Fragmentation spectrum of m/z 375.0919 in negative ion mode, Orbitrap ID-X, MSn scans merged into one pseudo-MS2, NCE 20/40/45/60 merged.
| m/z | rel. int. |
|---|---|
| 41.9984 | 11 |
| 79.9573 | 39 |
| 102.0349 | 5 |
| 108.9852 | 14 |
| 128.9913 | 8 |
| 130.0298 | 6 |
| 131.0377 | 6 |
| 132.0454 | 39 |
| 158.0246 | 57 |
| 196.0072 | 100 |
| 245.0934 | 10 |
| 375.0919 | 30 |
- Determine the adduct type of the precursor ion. [M-H]-
- Anything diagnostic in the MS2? 41.9984 = cyanate
- Provide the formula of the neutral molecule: C19H18ClFN2O3
- Equivalents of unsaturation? 11
- Functional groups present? amide; benzene ring; morpholine; aryl fluoride; aryl chloride
- Best-matching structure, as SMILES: O=C(Nc1ccc(CC(=O)N2CCOCC2)cc1)c1ccc(F)cc1Cl
